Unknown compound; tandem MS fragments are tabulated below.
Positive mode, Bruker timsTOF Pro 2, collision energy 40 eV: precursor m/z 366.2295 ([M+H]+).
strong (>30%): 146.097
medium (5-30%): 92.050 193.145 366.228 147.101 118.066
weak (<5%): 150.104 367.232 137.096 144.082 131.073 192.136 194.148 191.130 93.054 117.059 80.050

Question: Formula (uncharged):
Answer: C21H27N5O
Question: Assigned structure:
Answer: Cc1cc(N2CCN(C(=O)C3(c4cccnc4)CCCC3)CC2)nc(C)n1
